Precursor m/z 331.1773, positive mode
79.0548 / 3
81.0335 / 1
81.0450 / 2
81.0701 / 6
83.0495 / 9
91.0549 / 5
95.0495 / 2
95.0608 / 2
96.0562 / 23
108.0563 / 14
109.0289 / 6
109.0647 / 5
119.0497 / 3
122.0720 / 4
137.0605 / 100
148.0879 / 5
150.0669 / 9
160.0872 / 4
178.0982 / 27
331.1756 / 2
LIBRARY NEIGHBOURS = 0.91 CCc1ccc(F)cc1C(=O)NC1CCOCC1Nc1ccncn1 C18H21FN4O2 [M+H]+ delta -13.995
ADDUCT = [M+H]+
NEUTRAL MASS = 330.1692
FORMULA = C17H22N4O3
PRECURSOR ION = C17H23N4O3+
FRAGMENTS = 178.0982 C9H12N3O+; 150.0669 C7H8N3O+; 137.0605 C8H9O2+; 109.0289 C6H5O2+; 108.0563 C5H6N3+; 96.0562 C4H6N3+; 83.0495 C5H7O+; 81.0701 C6H9+
SMILES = CCCc1occc1C(=O)NC1CCOCC1Nc1ccncn1
INSTRUMENT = Bruker timsTOF Pro 2
COLLISION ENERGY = 40 eV
CCS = 184.6
